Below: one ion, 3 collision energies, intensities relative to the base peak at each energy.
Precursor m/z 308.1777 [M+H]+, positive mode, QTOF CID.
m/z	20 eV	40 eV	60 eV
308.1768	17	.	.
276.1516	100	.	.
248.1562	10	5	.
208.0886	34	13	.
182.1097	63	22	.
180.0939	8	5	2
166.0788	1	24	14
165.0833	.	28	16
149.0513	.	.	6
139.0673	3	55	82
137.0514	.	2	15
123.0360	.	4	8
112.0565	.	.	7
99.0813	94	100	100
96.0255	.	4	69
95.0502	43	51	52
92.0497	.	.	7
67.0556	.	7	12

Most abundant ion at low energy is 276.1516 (C15H19FN3O+); at high energy it is 99.0813 (C6H11O+).
FRAGMENTS: 276.1516 C15H19FN3O+; 208.0886 C10H11FN3O+; 182.1097 C9H13FN3+; 166.0788 C8H9FN3+; 165.0833 C9H10FN2+; 139.0673 C7H8FN2+; 137.0514 C7H6FN2+; 99.0813 C6H11O+
FORMULA: C16H22FN3O2
SMILES: Fc1cccc(N2CCN(C(=O)C3(OC)CCCC3)CC2)n1
